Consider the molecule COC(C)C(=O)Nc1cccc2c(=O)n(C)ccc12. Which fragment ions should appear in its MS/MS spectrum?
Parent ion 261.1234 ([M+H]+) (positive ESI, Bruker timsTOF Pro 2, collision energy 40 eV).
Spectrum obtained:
103.055 2
116.050 2 C8H6N+
118.042 3
130.066 31 C9H8N+
132.057 3
132.082 4 C9H10N+
134.061 4
144.082 3
158.061 43 C10H8NO+
159.069 100 C10H9NO+
171.055 4 C10H7N2O+
174.079 5 C10H10N2O+
175.088 13 C10H11N2O+
185.072 3 C11H9N2O+
186.079 5 C11H10N2O+
199.050 2 C11H7N2O2+
201.103 76 C12H13N2O+
214.075 7 C12H10N2O2+
Collision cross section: 160.1
